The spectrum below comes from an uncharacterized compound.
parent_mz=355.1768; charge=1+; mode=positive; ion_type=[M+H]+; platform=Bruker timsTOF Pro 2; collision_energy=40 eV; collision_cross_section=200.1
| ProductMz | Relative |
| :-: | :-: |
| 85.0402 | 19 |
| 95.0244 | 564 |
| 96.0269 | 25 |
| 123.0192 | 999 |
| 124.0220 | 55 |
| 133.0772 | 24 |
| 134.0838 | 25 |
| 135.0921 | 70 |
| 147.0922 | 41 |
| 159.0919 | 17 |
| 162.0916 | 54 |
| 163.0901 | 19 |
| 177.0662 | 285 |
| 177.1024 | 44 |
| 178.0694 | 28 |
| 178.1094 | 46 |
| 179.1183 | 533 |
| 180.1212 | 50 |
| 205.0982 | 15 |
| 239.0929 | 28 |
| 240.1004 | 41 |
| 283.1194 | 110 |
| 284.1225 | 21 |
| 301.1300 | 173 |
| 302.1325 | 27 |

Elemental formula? C19H22N4O3. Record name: 5-(cyclopropylmethoxy)-N-[3-(morpholin-4-yl)phenyl]pyrazine-2-carboxamide. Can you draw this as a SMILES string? c1(C(=O)Nc2cccc(N3CCOCC3)c2)cnc(OCC2CC2)cn1.
